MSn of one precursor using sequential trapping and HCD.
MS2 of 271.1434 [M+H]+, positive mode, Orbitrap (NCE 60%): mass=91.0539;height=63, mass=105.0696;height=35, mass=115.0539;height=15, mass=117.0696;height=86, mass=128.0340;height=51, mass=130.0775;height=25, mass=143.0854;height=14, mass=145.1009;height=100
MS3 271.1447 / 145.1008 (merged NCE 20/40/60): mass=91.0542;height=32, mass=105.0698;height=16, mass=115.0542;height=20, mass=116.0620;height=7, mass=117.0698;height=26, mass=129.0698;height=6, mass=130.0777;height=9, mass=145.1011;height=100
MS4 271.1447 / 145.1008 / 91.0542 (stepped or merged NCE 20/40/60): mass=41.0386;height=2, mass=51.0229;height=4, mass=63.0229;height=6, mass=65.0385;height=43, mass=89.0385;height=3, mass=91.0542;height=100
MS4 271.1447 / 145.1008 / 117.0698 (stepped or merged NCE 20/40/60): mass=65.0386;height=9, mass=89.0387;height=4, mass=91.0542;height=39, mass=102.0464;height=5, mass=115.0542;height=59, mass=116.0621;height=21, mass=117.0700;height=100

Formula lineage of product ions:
C16H19N2O2+, minus C5H6N2O2 gives C11H13+, minus C4H6 gives C7H7+
C16H19N2O2+, minus C5H6N2O2 gives C11H13+, minus C2H4 gives C9H9+
Q: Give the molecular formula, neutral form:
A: C16H18N2O2
Q: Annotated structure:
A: Cc1cc(C(=O)NC2(C)CCCc3ccccc32)no1
